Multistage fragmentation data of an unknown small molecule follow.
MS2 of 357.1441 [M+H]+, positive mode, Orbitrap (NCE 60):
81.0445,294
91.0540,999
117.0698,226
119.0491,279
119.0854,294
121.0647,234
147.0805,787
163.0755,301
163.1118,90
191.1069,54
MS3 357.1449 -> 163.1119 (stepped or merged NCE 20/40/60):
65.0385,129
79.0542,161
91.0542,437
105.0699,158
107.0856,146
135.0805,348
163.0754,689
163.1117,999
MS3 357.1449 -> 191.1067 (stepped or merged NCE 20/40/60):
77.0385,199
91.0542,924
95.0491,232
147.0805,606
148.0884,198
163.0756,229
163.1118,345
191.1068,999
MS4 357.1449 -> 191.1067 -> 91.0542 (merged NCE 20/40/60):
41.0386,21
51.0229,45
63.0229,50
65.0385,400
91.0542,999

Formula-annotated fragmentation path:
C19H21N2O5+ -(C8H6N2O4)-> C11H15O+
C19H21N2O5+ -(C7H6N2O3)-> C12H15O2+ -(C5H8O2)-> C7H7+
Q: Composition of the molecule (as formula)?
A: C19H20N2O5
Q: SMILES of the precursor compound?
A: c1ccc(C(=O)NCc2cc3c(cc2OCC)CC(C)O3)nc1C(=O)O
